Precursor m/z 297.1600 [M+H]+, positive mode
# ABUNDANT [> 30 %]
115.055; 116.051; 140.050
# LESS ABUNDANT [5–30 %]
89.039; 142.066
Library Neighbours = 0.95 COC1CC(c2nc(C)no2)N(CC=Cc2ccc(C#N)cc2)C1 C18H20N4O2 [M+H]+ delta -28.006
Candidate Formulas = C9H22FN6O2P (+0.5 ppm), C18H20N2O2 (+0.8 ppm), C14H26ClFO3 (-9.2 ppm); 25 CHNOPSFCl formulas within 10 ppm
Formula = C18H20N2O2
Smiles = c1(C2(C(=O)N3CCOC(C4CC4)C3)CC2)ccc(C#N)cc1
Name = 4-[1-(2-cyclopropylmorpholine-4-carbonyl)cyclopropyl]benzonitrile
Instrument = Bruker timsTOF Pro 2
Collision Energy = 60 eV
Ccs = 174.0
